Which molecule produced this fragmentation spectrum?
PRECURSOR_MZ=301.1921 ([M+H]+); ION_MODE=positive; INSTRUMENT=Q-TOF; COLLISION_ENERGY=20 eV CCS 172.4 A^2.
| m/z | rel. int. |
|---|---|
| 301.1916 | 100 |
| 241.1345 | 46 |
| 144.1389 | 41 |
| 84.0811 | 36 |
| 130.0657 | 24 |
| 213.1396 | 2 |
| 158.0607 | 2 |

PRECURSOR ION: C18H25N2O2+
FRAGMENTS: 241.1345 C15H17N2O+, 144.1389 C8H18NO+, 130.0657 C9H8N+, 84.0811 C5H10N+
DIAGNOSTIC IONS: 130.0657 = indolylmethyl (quinolinium), 84.0811 = tetrahydropyridinium (piperidine type)
FORMULA: C18H24N2O2
SMILES: CCCOC1CCCN(C(=O)Cc2c[nH]c3ccccc23)C1
